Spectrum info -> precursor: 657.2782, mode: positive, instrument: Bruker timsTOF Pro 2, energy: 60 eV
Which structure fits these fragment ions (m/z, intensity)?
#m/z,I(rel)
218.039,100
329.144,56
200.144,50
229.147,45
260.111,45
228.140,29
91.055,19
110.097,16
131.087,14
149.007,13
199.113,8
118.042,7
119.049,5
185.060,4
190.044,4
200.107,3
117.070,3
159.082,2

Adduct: [2M+H]+
Formula: C17H20N4OS
Smiles: O=C(c1ccc(CSc2nnc[nH]2)cc1)N1CCCC1C1CC1
Name: 3-({[4-(2-cyclopropylpyrrolidine-1-carbonyl)phenyl]methyl}sulfanyl)-4H-1,2,4-triazole
